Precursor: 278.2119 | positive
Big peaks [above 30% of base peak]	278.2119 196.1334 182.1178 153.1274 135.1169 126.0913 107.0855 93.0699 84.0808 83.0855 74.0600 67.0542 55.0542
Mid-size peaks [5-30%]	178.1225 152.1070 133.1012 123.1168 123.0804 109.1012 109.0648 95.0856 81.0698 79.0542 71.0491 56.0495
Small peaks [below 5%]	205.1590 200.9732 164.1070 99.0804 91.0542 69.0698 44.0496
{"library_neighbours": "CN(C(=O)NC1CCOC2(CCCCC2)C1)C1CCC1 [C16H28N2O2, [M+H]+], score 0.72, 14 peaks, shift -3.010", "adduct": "[M+H-H2O]+", "candidate_formulas": "C17H29NO3 (+1.5 ppm), C15H31F2NS (+2.2 ppm), C14H30FNO4 (-2.4 ppm); 5 CHNOPSFCl formulas within 5 ppm", "formula": "C17H29NO3", "smiles": "CC(O)(CC(=O)NC1CCOC2(CCCCC2)C1)C1CC1", "instrument": "Orbitrap ID-X", "collision_energy": "NCE 30%"}
